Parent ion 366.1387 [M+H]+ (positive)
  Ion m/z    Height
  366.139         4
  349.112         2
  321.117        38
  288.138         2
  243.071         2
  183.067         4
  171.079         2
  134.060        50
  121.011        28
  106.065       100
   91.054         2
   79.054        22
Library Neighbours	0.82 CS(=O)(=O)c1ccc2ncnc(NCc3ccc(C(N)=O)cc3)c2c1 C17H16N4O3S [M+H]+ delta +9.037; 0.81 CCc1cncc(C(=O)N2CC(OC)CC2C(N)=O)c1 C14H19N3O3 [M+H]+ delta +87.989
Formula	C19H19N5OS
Precursor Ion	C19H20N5OS+
Fragments	321.117 C18H17N4S+, 134.060 C8H8NO+, 106.065 C7H8N+
Smiles	CCc1c(C#N)c(SC(C(N)=O)c2ccccc2)nc(N(C)C)c1C#N
Instrument	Orbitrap ID-X
Collision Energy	NCE 20/30/60 merged
